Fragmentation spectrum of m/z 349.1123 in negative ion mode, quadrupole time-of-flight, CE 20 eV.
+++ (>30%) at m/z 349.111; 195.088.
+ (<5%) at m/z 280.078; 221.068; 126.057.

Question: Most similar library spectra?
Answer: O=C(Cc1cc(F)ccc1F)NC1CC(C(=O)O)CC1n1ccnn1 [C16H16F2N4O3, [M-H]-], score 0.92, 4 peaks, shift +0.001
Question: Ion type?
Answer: [M-H]-
Question: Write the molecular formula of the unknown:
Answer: C16H16F2N4O3
Question: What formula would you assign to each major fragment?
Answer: 280.078 C14H12F2NO3-; 195.088 C8H11N4O2-
Question: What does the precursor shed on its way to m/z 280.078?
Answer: C2H3N3
Question: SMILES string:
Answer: O=C(Cc1cccc(F)c1F)NC1CC(C(=O)O)CC1n1ccnn1
